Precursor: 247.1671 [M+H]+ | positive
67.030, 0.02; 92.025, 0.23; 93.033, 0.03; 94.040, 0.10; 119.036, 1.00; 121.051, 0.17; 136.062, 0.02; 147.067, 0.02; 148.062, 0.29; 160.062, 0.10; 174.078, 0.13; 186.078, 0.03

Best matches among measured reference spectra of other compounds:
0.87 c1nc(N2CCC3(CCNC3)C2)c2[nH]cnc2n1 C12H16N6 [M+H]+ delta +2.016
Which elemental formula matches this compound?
C12H18N6
Which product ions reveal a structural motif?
136.062 = protonated adenine
Groups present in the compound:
secondary amine, piperidine, imidazole, pyrimidine
What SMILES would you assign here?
CCNC1CCN(c2[nH]cnc3ncnc2-3)CC1
Instrument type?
Bruker timsTOF Pro 2
CE:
60 eV
Collision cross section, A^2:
157.2
